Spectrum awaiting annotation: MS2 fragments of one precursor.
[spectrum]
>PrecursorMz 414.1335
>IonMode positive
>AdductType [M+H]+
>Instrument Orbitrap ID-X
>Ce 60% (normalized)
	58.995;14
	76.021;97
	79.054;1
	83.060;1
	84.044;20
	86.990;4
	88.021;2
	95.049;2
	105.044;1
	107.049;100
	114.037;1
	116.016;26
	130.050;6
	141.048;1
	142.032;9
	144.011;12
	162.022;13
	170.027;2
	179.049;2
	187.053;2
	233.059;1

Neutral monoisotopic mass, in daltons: 413.1257
What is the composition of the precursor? C17H24N3O7S+
Which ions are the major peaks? 162.022 C5H8NO3S+, 144.011 C5H6NO2S+, 142.032 C6H8NOS+, 130.050 C5H8NO3+, 116.016 C4H6NOS+, 107.049 C7H7O+, 84.044 C4H6NO+, 58.995 C2H3S+
Write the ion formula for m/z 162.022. C5H8NO3S+
Precursor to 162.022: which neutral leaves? C12H16N2O4
Indicative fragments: 107.049 = hydroxybenzyl
From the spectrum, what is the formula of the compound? C17H23N3O7S
Q: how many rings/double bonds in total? 8
Q: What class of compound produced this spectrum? Carboxylic acids and derivatives
Functional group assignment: carboxylic acid, amide, phenol, primary amine, thioether, benzene ring
Library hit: S-(4-Hydroxybenzyl)glutathione
Resolved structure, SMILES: C(SCc1ccc(O)cc1)C(NC(=O)CCC(N)C(=O)O)C(=O)NCC(=O)O
In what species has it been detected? Gastrodia elata
